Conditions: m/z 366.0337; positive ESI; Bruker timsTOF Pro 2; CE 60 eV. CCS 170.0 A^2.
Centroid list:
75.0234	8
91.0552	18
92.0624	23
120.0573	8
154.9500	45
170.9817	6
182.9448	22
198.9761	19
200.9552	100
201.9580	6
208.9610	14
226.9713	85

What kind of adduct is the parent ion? [M+H]+
Which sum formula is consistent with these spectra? C16H16BrNO4
Substance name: 6-[(7-bromo-2,3-dihydro-1,4-benzodioxin-6-yl)methyl]-6-azaspiro[3.4]octane-5,7-dione
Proposed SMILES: Brc1cc2c(cc1CN1C(=O)CC3(CCC3)C1=O)OCCO2
